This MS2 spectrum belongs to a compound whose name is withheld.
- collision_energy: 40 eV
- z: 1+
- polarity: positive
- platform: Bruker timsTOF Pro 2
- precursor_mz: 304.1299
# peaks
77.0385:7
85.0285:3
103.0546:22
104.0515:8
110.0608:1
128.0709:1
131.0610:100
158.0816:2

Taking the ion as [M+H]+, the neutral mass is 304.1299 - 1.0073 = 303.1226 Da.
36 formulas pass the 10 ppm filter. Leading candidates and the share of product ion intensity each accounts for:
C15H17N3O4 +2.4 ppm, 100%
C13H22NO5P -3.1 ppm, 100%
C9H18N7O3P +5.8 ppm, 100%
Coverage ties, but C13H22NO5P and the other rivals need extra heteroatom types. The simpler C15H17N3O4 is right (+2.4 ppm; RDBE 9).
Here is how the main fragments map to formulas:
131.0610 C8H7N2+, loss of C7H11NO4
77.0385 C6H5+, loss of C9H13N3O4; phenyl
Our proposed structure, c1ccc2c(c1)cnn2CC(=O)N1CCOC(CC(=O)O)C1, matches the formula C15H17N3O4.
